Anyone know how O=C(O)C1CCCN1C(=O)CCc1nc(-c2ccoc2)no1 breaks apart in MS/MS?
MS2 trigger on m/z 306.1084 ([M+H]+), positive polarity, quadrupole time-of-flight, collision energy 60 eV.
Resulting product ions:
msms <- data.frame(mz = c(135.0566, 120.0451, 116.0704, 114.0556, 109.0403, 108.0450, 107.0605, 107.0240, 106.0534, 94.0292, 92.0504, 84.0449, 82.0293, 81.0439, 80.0498, 79.0545, 70.0653, 68.0493),
  intensity = c(11, 23, 5, 9, 36, 2, 33, 3, 4, 11, 3, 2, 13, 3, 22, 2, 100, 2))
CCS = 167.3
